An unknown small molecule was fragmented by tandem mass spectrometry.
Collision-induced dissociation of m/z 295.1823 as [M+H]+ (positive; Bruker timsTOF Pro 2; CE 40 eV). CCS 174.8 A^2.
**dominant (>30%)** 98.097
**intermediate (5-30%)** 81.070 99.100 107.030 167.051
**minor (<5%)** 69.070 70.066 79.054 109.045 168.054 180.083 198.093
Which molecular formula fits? C16H23FN2O2. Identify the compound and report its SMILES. COCc1ccc(C(=O)N(C)C2CCCNCC2)cc1F.
